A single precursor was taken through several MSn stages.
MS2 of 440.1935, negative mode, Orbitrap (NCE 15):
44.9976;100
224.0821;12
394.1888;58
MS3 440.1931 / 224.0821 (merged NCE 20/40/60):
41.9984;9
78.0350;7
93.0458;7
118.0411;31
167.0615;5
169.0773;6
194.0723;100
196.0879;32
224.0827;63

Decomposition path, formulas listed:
C22H26N5O5-, minus C9H16N2O4 gives C13H10N3O-
Which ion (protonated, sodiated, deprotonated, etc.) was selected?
[M+HCOO]-
Elemental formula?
C21H25N5O3
Resolved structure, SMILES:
C(CCN1CCOCC1)NC(=O)Cn1c(=O)n(-c2ccccc2)c2ncccc21
Chemical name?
N-[3-(MORPHOLIN-4-YL)PROPYL]-2-{2-OXO-3-PHENYL-1H,2H,3H-IMIDAZO[4,5-B]PYRIDIN-1-YL}ACETAMIDE
